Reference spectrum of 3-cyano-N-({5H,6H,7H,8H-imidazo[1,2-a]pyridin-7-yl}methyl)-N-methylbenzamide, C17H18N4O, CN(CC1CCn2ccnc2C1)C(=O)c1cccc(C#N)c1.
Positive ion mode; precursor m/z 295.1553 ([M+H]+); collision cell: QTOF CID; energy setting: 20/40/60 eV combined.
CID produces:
Faint:
234.102, 264.112, 107.061, 249.114, 133.076, 106.053, 82.052
Moderate:
102.034, 121.076, 135.092, 277.145, 119.061, 120.068, 81.045
Intense:
295.156, 130.029
